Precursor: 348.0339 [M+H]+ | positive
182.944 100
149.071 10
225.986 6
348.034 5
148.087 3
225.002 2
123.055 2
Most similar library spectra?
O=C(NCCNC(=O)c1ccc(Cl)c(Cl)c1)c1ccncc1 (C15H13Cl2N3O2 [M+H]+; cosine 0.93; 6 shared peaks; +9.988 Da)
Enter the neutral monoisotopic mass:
347.0269
Proposed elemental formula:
C15H14BrN3O2
Which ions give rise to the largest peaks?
225.986 C9H9BrNO+, 182.944 C7H4BrO+, 149.071 C8H9N2O+
Compound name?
N-{2-[(2-bromobenzoyl)amino]ethyl}isonicotinamide
Canonical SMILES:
c1cnccc1C(=O)NCCNC(=O)c1ccccc1Br
Which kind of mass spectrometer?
Orbitrap ID-X
Which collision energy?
NCE 30
